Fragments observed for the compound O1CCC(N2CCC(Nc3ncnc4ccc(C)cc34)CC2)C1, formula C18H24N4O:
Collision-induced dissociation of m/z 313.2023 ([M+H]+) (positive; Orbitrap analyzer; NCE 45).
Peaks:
44.049 3 C2H6N+
55.054 3 C4H7+
69.033 3 C4H5O+
70.065 3 C4H8N+
71.049 5 C4H7O+
82.065 4 C5H8N+
83.073 31 C5H9N+
84.080 14 C5H10N+
93.070 2 C7H9+
96.080 4 C6H10N+
100.075 3 C5H10NO+
110.096 4 C7H12N+
111.104 5 C7H13N+
112.112 2 C7H14N+
126.091 13 C7H12NO+
152.107 26 C9H14NO+
154.122 100 C9H16NO+
160.087 9 C9H10N3+
